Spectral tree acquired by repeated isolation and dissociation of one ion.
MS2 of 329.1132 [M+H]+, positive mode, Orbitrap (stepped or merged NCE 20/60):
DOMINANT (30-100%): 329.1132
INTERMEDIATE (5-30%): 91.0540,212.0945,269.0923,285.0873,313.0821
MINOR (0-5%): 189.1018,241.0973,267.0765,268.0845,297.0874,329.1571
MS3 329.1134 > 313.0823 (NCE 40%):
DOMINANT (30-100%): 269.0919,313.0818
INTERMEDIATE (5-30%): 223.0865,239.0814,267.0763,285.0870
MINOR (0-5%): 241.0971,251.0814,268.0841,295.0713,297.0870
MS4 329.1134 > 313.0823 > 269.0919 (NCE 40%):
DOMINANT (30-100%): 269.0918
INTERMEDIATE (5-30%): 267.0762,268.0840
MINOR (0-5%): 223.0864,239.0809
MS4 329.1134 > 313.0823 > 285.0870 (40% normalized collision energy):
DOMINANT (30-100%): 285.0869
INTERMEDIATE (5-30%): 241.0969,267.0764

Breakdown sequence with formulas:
C17H17N2O5+ -(CH4)-> C16H13N2O5+ -(CO2)-> C15H13N2O3+
C17H17N2O5+ -(CH4)-> C16H13N2O5+ -(CO)-> C15H13N2O4+
{"formula": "C17H16N2O5", "class": "Organoheterocyclic compounds > Diazanaphthalenes > Naphthyridines", "smiles": "COc1cc2nc(O)c3c(C)nc(C)c(C(=O)O)c3c2cc1OC"}
